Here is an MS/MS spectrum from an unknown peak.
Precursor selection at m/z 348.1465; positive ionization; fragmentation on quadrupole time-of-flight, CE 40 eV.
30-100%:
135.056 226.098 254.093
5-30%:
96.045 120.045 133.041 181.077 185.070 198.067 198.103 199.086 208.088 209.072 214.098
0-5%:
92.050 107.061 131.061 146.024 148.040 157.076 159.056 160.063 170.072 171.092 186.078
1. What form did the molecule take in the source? [M+H]+
2. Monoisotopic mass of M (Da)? 347.1382
3. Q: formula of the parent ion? C19H18N5O2+
4. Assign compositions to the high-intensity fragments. 254.093 C14H12N3O2+; 226.098 C13H12N3O+; 135.056 C7H7N2O+
5. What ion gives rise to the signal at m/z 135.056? C7H7N2O+
6. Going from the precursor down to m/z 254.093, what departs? C5H6N2
7. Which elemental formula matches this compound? C19H17N5O2
8. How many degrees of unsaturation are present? 14
9. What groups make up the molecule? amide, benzene ring, pyridine, pyrazole
10. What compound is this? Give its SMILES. O=C(Nc1ccncc1)c1cccc(NC(=O)c2n[nH]c3c2CCC3)c1
11. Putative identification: N-{3-[(pyridin-4-yl)carbamoyl]phenyl}-1H,4H,5H,6H-cyclopenta[c]pyrazole-3-carboxamide
